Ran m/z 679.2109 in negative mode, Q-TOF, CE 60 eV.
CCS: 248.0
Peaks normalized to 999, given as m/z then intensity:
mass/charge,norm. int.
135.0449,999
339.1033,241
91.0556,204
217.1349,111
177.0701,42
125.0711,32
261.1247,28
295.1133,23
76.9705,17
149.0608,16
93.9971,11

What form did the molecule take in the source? [2M-H]-
Molecular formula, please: C15H20N2O5S
Putative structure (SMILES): CS(=O)(=O)N1CCCC1CNC(=O)Cc1ccc(C(=O)O)cc1
